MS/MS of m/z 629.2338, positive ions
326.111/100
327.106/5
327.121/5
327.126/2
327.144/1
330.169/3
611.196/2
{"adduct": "[2M+Na]+", "formula": "C15H17N3O4", "fragments": "326.111 C15H17N3NaO4+", "instrument": "Bruker timsTOF Pro 2", "collision_energy": "20 eV", "ccs": "224.6"}
